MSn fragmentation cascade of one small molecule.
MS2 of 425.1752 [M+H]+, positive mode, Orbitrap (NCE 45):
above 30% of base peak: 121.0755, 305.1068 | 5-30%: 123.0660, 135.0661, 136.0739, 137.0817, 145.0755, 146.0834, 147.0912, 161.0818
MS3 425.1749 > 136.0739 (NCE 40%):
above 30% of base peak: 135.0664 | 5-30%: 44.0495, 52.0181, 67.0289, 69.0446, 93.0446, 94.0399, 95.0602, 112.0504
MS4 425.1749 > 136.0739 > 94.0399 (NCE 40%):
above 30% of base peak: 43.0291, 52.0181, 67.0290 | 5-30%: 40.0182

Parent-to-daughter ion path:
C21H25N6O2S+ -(C15H17N2O2S)-> C6H8N4+ -(C2H4N)-> C4H4N3+
Formula	C21H24N6O2S
Smiles	CCc1ccc(S(=O)(=O)c2cnc(N3CCN(c4ccccn4)CC3)nc2N)cc1
Name	5-(4-ETHYLBENZENESULFONYL)-2-[4-(PYRIDIN-2-YL)PIPERAZIN-1-YL]PYRIMIDIN-4-AMINE
